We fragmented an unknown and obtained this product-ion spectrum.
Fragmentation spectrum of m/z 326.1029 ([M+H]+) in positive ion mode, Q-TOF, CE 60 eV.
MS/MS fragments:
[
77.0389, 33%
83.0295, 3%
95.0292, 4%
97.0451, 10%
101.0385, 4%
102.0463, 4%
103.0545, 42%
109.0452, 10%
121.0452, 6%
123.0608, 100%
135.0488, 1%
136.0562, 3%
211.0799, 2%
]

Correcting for [M+H]+, the parent compound comes out at 326.1029 - 1.0073 = 325.0956 Da.
Formula: C16H17F2NO2S, +2.5 ppm, RDBE 8 (one of 61 candidates at 10 ppm).
My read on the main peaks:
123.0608 C8H8F+, loss of C8H10FNO2S
121.0452 C8H6F+, loss of C8H12FNO2S
109.0452 C7H6F+, loss of C9H12FNO2S; fluorobenzyl
103.0545 C8H7+, loss of C8H11F2NO2S
102.0463 C8H6+, loss of C8H12F2NO2S
101.0385 C8H5+, loss of C8H13F2NO2S
97.0451 C6H6F+, loss of C10H12FNO2S
95.0292 C6H4F+, loss of C10H14FNO2S
77.0389 C6H5+, loss of C10H13F2NO2S; phenyl
Suggested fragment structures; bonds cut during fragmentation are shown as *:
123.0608 *Cc1cc(F)ccc1C
121.0452 *Cc1cc(F)ccc1C
109.0452 *c1cc(F)ccc1C
103.0545 *Cc1cc(*)ccc1C
Annotation: Cc1ccc(F)cc1CNc1ccc(F)cc1CS(C)(=O)=O, C16H17F2NO2S
